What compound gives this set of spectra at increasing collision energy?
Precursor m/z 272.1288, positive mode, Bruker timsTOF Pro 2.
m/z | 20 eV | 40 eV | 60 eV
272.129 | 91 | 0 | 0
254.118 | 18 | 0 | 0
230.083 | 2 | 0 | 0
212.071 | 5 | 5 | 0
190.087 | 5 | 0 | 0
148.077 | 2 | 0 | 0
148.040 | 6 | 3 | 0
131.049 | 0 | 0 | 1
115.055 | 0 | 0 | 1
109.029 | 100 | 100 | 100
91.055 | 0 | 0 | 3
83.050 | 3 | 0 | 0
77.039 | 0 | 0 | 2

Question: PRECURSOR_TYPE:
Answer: [M+H]+
Question: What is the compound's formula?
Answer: C16H17NO3
Question: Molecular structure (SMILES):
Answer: Cc1ccc(C(=O)Nc2cccc3c2OC(C)(C)C3)o1
